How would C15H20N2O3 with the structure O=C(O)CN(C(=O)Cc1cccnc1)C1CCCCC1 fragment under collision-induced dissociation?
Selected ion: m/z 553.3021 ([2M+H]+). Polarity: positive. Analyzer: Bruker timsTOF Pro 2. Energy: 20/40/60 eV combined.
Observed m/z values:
m=277.155 h=100 <C15H21N2O3+>
m=138.056 h=14 <C7H8NO2+>
m=195.075 h=4 <C9H11N2O3+>
m=158.118 h=4 <C8H16NO2+>
m=120.045 h=4 <C7H6NO+>
